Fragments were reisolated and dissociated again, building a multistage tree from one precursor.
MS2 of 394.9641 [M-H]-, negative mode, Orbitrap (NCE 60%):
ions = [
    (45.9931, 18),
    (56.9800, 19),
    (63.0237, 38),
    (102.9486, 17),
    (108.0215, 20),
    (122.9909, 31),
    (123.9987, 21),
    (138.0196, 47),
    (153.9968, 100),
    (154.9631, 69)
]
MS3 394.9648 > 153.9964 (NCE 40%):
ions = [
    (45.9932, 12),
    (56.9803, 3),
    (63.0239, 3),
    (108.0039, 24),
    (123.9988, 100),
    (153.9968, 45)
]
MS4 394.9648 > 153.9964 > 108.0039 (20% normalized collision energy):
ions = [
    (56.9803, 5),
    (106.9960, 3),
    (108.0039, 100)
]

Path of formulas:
C14H7N2O8S2- -(C8H3NO6S)-> C6H4NO2S- -(NO2)-> C6H4S-
Which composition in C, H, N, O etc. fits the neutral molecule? C14H8N2O8S2. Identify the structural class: Benzoic acids and derivatives. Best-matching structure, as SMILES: O=C(O)c1cc(SSc2ccc([N+](=O)[O-])c(C(=O)O)c2)ccc1[N+](=O)[O-].
